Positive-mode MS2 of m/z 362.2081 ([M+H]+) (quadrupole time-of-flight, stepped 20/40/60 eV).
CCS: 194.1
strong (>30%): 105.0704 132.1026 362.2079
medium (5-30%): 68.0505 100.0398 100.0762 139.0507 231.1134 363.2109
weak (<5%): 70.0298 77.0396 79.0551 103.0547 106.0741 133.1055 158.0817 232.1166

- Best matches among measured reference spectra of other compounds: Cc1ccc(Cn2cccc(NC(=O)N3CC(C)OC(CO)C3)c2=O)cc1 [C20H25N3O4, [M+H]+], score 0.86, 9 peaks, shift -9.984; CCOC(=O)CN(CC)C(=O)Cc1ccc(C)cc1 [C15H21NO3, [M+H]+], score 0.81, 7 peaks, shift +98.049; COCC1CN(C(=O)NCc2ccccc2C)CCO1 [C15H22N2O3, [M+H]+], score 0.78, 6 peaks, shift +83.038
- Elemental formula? C19H27N3O4
- Product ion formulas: 231.1134 C13H15N2O2+, 139.0507 C6H7N2O2+, 132.1026 C6H14NO2+, 105.0704 C8H9+, 100.0762 C5H10NO+, 100.0398 C4H6NO2+, 79.0551 C6H7+, 68.0505 C4H6N+
- Indicative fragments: 77.0396 = phenyl
- What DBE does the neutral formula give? 8
- Compound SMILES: COC1CN(C(=O)NC2CCN(Cc3ccc(C)cc3)C2=O)CC1OC
